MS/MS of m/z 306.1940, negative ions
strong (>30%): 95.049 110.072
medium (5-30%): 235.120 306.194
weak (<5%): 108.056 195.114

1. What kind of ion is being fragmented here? [M-H]-
2. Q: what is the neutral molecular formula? C15H25N5O2
3. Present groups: amide; urea; pyrrolidine; pyrazole
4. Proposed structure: c1(NC(=O)NC(C(=O)N2CCCC2)C(C)C)cc(C)nn1C
5. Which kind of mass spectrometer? Bruker timsTOF Pro 2
6. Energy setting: stepped 20/40/60 eV
7. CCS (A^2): 182.0
